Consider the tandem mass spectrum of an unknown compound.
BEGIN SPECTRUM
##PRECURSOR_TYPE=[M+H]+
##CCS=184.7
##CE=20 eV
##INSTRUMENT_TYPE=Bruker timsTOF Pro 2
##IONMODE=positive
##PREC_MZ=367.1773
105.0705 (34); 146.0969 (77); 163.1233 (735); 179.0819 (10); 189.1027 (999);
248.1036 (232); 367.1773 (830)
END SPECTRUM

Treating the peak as [M+H]+ leaves a neutral of 367.1773 - 1.0073 = 366.1700 Da.
Filtering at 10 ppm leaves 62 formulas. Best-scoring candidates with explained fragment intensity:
C17H23FN4O4 -0.8 ppm, 100%
C9H25ClF2N8O3 -1.6 ppm, 94%
C20H22N4O3 +2.3 ppm, 100%
C10H20F2N10O3 +3.4 ppm, 100%
C15H23ClN8O +4.6 ppm, 100%
Coverage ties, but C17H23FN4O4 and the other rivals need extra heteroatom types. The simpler C20H22N4O3 is right (+2.3 ppm; RDBE 12).
How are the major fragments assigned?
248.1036 C12H14N3O3+, loss of C8H9N
189.1027 C11H13N2O+, loss of C9H10N2O2
163.1233 C10H15N2+, loss of C10H8N2O3
146.0969 C10H12N+, loss of C10H11N3O3
105.0705 C8H9+, loss of C12H14N4O3
Fragments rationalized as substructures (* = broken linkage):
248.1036 *CCNC(=O)NCCn1c(=O)oc2ccccc21
189.1027 *C(=O)NCCN1Cc2ccccc2C1
163.1233 *NCCN1Cc2ccccc2C1
146.0969 *CCN1Cc2ccccc2C1
The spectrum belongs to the C20H22N4O3 compound O=C(NCCN1Cc2ccccc2C1)NCCn1c(=O)oc2ccccc21.
